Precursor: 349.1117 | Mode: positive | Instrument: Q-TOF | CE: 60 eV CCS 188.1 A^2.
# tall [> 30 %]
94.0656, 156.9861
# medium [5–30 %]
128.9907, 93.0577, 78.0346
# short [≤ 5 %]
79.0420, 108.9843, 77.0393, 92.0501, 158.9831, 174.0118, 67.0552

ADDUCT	[M+H]+
FORMULA	C18H18ClFN2O2
NAME	1-(2-chloro-4-fluorobenzoyl)-4-[(pyridin-4-yl)methyl]piperidin-4-ol
SMILES	O=C(c1ccc(F)cc1Cl)N1CCC(O)(Cc2ccncc2)CC1
